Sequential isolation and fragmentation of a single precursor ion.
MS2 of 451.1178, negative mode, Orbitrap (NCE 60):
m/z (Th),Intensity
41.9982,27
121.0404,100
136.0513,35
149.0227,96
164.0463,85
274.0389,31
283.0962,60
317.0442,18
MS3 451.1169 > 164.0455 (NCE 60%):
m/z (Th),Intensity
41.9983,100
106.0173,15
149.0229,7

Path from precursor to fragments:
C23H20ClN4O4- -(C16H14ClNO2)-> C7H6N3O2-
Adduct: [M-H]-
Formula: C23H21ClN4O4
Smiles: COc1ccccc1CCNC(=O)c1cn(C)c2c(=O)n(-c3ccc(Cl)cc3)c(=O)[nH]c12
